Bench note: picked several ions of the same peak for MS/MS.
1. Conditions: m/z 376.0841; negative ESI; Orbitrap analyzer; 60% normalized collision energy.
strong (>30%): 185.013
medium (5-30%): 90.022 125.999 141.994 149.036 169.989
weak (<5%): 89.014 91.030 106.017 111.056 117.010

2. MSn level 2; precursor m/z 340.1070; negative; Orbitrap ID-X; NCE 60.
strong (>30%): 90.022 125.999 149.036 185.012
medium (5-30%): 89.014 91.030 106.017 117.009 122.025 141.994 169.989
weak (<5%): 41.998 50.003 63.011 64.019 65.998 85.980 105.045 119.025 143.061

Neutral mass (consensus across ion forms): 341.1147 from 376.0841 as [M+Cl]-, 341.1143 from 340.1070 as [M-H]-
Q: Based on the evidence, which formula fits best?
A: C15H20ClN3O4
Q: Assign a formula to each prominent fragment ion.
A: from the [M+Cl]- precursor, 185.013 C7H6ClN2O2-; 149.036 C7H5N2O2-; 125.999 C5H3ClN2-; 90.022 C5H2N2-; 89.014 C5HN2-
Q: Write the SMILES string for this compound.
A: COC(=O)c1ncc(NC(=O)NCC2CCCC(C)O2)cc1Cl
